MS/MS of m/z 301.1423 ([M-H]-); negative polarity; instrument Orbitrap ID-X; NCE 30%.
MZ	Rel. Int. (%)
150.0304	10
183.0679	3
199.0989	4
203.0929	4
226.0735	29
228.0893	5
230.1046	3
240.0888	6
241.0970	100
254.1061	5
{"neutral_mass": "302.1491", "formula": "C14H18N6O2", "smiles": "CCn1nccc1CN(CCO)c1ncnc2onc(C)c12"}
